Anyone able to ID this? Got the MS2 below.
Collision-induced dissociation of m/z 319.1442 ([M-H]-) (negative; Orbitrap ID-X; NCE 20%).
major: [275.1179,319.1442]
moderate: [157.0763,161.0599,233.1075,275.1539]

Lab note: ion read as [M-H]-, so M = 319.1442 + 1.0073 = 320.1515 Da.
There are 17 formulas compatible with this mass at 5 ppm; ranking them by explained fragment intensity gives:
C20H20N2O2 -3.1 ppm, 100%
C10H18F2N8O2 -1.9 ppm, 91%
C11H22FN6O2P -3.5 ppm, 91%
C15H21ClN6 -0.5 ppm, 87%
C13H17FN8O +1.7 ppm, 78%
The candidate C20H20N2O2 wins on explained fragment intensity; error -3.1 ppm, RDBE 12.
Going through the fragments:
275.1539 C19H19N2-, loss of carbon dioxide (CO2)
275.1179 C18H15N2O-, loss of C2H4O
233.1075 C16H13N2-, loss of C4H6O2
157.0763 C10H9N2-, loss of C10H10O2
Substructures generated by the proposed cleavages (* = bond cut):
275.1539 *C1=C(CC(*)C)Nc2ccccc2NC1c1ccc(C)cc1
275.1179 *CC1=C(C(*)=O)C(c2ccc(C)cc2)Nc2ccccc2N1
233.1075 *C1=C(*)C(c2ccc(C)cc2)Nc2ccccc2N1
The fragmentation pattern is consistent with Cc1ccc(C2Nc3ccccc3NC3=C2C(=O)OC(C)C3)cc1, formula C20H20N2O2.
